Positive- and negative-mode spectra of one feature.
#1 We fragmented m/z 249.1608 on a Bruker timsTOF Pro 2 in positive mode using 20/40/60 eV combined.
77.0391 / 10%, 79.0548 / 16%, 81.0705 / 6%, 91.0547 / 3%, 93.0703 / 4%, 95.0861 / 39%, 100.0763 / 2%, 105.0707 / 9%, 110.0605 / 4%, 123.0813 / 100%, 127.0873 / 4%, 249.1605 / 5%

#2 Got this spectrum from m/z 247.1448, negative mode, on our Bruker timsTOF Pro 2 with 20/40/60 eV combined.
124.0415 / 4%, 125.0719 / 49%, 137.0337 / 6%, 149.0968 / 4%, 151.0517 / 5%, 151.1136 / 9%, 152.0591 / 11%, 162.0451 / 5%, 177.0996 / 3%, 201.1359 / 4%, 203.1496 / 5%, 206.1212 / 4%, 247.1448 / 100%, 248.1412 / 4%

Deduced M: 248.1535 from 249.1608 as [M+H]+, 248.1521 from 247.1448 as [M-H]-.
FORMULA: C14H20N2O2
FRAGMENTS: from the [M-H]- precursor, 162.0451 C8H6N2O2-, 152.0591 C7H8N2O2-, 151.0517 C7H7N2O2-, 137.0337 C6H5N2O2-, 125.0719 C6H9N2O-
SMILES: N(C(=O)C1CC12CCCC2)c1c(C)noc1CC
